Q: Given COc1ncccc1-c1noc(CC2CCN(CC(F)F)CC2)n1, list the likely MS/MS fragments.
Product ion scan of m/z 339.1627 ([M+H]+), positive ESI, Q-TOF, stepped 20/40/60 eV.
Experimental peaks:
80.050	4	C5H6N+
83.049	10
92.032	6	C3H4F2N+
94.046	2	C3H6F2N+
94.065	2	C6H8N+
95.073	3
106.065	3	C7H8N+
118.045	2	C5H6F2N+
126.072	5	C7H9FN+
135.043	8
144.062	5
146.078	100	C7H10F2N+
150.067	17
190.104	26
339.163	57	C16H21F2N4O2+
CCS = 168.7
